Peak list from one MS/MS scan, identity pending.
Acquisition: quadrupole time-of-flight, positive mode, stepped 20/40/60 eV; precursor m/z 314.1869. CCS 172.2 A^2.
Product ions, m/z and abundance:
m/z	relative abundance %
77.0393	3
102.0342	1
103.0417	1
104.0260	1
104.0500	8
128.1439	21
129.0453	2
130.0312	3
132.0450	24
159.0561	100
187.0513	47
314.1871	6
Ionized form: [M+H]+. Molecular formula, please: C18H23N3O2. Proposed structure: CCC1CCCN(C(=O)Cn2ncc3ccccc3c2=O)CC1.
